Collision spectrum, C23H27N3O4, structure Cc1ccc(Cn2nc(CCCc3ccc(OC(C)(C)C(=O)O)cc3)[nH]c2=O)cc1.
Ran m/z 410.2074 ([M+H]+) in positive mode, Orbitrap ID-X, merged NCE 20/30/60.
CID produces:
strong (>30%): 105.070 [C8H9+]
medium (5-30%): 145.101 [C11H13+] 189.102 232.108 [C12H14N3O2+] 324.171 [C19H22N3O2+]
weak (<5%): 79.054 [C6H7+] 103.054 [C8H7+] 126.066 [C5H8N3O+] 160.076 220.108 [C11H14N3O2+] 272.140 [C15H18N3O2+] 364.202 [C22H26N3O2+] 410.208 [C23H28N3O4+]
